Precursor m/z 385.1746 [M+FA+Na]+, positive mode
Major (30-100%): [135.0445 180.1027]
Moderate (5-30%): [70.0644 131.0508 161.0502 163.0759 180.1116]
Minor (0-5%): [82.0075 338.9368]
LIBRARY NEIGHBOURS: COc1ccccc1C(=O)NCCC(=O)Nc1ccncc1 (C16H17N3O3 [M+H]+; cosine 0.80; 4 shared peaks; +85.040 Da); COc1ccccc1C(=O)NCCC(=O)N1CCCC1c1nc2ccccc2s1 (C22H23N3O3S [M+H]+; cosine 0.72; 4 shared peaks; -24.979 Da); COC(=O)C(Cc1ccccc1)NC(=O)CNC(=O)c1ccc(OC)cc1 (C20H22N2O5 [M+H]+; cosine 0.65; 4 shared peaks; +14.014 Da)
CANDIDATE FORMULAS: C12H26F2N2O5 (-3.4 ppm), C18H24N2O3 (+3.8 ppm), C15H28N2O3S (-6.8 ppm), C15H25F5O (-8.4 ppm); 26 CHNOPSFCl formulas within 10 ppm
FORMULA: C18H24N2O3
PRECURSOR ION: C19H26N2NaO5+
FRAGMENTS: 180.1027 C10H14NO2+, 163.0759 C10H11O2+, 135.0445 C8H7O2+, 131.0508 C9H7O+, 70.0644 C4H8N+
SMILES: CC1(C)C2CN(C(=O)NCCC3COc4ccccc4O3)CC21
INSTRUMENT: Bruker timsTOF Pro 2
COLLISION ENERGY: 40 eV
CCS: 184.2
